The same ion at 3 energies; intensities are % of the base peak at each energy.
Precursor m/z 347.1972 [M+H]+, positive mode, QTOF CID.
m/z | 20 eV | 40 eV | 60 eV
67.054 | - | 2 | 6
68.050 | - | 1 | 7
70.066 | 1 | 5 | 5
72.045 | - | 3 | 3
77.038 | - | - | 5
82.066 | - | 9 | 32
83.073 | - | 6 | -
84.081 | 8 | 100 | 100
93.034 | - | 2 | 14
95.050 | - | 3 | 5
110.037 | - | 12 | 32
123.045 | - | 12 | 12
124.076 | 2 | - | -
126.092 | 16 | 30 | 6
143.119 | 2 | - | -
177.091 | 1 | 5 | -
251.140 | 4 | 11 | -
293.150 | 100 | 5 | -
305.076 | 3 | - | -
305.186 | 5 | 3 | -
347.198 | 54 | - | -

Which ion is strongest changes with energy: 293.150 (C15H21N2O4+) at the low end, 84.081 (C5H10N+) at the high end.
- What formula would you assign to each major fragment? 293.150 C15H21N2O4+; 251.140 C13H19N2O3+; 126.092 C7H12NO+; 123.045 C7H7O2+; 110.037 C6H6O2+; 93.034 C6H5O+; 84.081 C5H10N+; 82.066 C5H8N+
- What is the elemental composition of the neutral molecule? C19H26N2O4
- Which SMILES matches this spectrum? CC(=O)N1CCC(NC(=O)COc2ccc(OCC3CC3)cc2)CC1
